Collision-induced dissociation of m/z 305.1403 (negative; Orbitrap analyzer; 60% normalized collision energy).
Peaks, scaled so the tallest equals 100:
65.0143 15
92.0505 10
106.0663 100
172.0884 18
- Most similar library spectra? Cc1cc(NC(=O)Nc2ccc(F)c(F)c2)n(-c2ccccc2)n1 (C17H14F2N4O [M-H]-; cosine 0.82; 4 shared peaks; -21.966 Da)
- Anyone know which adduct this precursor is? [M-H]-
- MolecularFormula: C18H18N4O
- Report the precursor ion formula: C18H17N4O-
- Determine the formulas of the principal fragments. 172.0884 C10H10N3-; 106.0663 C7H8N-; 92.0505 C6H6N-
- What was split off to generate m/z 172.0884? C8H7NO
- Name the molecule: N-(4-methylphenyl)-N'-(3-methyl-1-phenyl-1H-pyrazol-5-yl)urea
- Output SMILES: Cc1ccc(NC(=O)Nc2cc(C)nn2-c2ccccc2)cc1
